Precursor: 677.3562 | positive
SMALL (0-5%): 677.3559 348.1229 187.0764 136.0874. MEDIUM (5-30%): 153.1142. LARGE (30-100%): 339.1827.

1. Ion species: [2M+H]+
2. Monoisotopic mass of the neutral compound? 338.1743
3. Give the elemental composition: C19H22N4O2
4. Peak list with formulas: 339.1827 C19H23N4O2+; 187.0764 C12H11O2+; 153.1142 C7H13N4+; 136.0874 C7H10N3+
5. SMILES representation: Cc1nnc(CNC(=O)C2CC23CCOc2ccccc23)n1C1CC1
6. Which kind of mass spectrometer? Bruker timsTOF Pro 2
7. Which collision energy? stepped 20/40/60 eV
8. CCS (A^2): 238.2
